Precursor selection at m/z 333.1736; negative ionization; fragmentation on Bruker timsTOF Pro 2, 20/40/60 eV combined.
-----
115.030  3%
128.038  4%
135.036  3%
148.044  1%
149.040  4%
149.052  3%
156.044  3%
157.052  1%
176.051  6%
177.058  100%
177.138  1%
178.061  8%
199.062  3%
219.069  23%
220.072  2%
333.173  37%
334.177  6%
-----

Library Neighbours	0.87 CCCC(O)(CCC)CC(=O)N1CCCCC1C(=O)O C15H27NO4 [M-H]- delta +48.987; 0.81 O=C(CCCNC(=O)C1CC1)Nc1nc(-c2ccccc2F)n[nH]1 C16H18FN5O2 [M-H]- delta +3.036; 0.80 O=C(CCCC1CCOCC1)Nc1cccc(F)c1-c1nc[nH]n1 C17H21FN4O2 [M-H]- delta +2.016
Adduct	[M-H]-
Formula	C17H23FN4O2
Fragments	219.069 C10H8FN4O-; 177.058 C8H6FN4-; 128.038 C8H4N2-
Smiles	n1c[nH]nc1-c1ccc(NC(=O)CC(O)(CCC)CCC)c(F)c1
